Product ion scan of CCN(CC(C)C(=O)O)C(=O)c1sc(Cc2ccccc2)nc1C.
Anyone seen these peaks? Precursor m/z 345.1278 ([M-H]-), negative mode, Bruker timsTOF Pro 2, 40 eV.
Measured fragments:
big peaks (over 30%) at m/z 70.9964.
mid-size peaks (5 to 30%) at m/z 188.0528 [C11H10NS-].
